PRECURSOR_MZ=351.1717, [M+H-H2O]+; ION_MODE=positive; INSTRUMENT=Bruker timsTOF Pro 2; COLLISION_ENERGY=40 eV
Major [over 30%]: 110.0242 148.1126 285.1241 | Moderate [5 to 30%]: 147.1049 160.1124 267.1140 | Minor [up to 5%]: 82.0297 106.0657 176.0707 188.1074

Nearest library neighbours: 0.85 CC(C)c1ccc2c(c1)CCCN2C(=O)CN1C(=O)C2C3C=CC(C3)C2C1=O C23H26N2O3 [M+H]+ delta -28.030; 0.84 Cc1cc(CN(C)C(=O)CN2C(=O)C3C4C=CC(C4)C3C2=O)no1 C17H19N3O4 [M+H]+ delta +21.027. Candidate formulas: C22H20N6 (+0.1 ppm), C12H26FN6O4P (+3.4 ppm), C21H24N2O4 (+3.8 ppm), C20H27F2O2P (+9.0 ppm), C19H24N6S (-9.0 ppm); 69 CHNOPSFCl formulas within 10 ppm. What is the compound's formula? C21H24N2O4. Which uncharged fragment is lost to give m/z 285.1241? C5H6. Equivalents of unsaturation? 11. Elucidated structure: O=C(c1ccc(N2CCOCC2)cc1)N1CCOC(c2cccc(O)c2)C1. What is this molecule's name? 3-{4-[4-(morpholin-4-yl)benzoyl]morpholin-2-yl}phenol.
